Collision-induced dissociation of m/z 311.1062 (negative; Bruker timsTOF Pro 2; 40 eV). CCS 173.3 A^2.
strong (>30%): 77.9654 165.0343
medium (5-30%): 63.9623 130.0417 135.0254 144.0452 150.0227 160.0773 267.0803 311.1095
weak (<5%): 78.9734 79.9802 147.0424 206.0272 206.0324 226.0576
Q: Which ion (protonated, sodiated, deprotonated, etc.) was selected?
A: [M-H]-
Q: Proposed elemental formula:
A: C14H20N2O4S
Q: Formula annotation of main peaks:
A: 267.0803 C12H15N2O3S-, 160.0773 C10H10NO-, 150.0227 C4H8NO3S-, 144.0452 C9H6NO-, 130.0417 C9H6O-, 79.9802 H2NO2S-, 77.9654 NO2S-, 63.9623 O2S-
Q: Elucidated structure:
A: COc1cccc2c1CCC2NS(=O)(=O)N1CCOCC1
Q: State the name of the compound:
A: N-(4-methoxy-2,3-dihydro-1H-inden-1-yl)morpholine-4-sulfonamide
